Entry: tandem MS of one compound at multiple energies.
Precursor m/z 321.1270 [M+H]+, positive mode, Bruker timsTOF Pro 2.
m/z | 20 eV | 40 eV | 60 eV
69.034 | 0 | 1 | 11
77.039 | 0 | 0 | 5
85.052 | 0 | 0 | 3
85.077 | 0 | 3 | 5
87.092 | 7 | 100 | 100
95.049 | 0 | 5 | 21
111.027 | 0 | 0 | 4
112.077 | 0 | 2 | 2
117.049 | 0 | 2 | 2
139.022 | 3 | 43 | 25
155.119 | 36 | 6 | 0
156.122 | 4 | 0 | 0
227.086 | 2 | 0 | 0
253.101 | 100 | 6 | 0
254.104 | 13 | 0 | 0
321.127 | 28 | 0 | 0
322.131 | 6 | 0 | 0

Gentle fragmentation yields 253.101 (C12H17N2O2S+) as the main ion, while stronger fragmentation makes 87.092 (C4H11N2+) the main ion.
What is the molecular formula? C16H20N2O3S. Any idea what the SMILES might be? O=C(CSc1ccc(O)cc1)N1CCN(C(=O)C2CC2)CC1.
